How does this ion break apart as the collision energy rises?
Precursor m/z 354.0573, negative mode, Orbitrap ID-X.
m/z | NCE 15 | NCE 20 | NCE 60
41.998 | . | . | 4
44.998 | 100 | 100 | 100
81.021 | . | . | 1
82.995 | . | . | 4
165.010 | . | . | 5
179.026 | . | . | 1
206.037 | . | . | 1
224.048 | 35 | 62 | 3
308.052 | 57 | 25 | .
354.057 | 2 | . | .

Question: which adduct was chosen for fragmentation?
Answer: [M+HCOO]-
Question: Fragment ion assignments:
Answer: 308.052 C15H15ClNO2S-; 224.048 C11H11ClNO2-
Question: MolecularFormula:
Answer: C15H16ClNO2S
Question: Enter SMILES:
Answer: O=C(CCc1cccc(Cl)c1)NCC(O)c1cccs1
